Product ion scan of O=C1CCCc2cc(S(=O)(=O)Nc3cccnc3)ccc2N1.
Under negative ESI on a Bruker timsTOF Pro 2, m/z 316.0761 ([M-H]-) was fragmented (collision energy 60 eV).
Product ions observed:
91.0304 (46), 92.0385 (23), 93.0464 (100), 120.0459 (3), 160.0772 (10), 176.0718 (3), 208.0883 (3)
Ion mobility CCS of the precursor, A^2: 173.9
